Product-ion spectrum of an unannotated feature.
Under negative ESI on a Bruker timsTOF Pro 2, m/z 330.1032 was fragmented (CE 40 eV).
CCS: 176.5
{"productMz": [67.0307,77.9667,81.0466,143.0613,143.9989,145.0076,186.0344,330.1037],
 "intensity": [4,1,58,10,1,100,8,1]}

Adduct [M-H]- -> M = 330.1032 + 1.0073 = 331.1105 Da
Mass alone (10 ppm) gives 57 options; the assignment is C15H17N5O2S, error +0.5 ppm, RDBE 10.
Sub-formulas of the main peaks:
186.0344 C6H8N3O2S-, loss of C9H8N2
145.0076 C4H5N2O2S-, loss of C11H11N3
143.0613 C9H7N2-, loss of C6H9N3O2S
81.0466 C4H5N2-, loss of C11H11N3O2S
67.0307 C3H3N2-, loss of C12H13N3O2S
Answer: C15H17N5O2S, CC(NS(=O)(=O)c1cnn(C)c1)c1cccc(-n2cccn2)c1
Note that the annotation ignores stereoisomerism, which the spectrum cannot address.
